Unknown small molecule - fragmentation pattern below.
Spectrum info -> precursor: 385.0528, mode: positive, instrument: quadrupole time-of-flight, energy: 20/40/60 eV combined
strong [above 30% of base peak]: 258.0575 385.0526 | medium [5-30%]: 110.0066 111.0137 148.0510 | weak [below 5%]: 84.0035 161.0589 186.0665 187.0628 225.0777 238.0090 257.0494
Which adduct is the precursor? [M+H]+
What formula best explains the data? C18H13ClN4O2S
Output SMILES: O=c1c2ccncc2ncn1Cc1csc(COc2ccc(Cl)cc2)n1
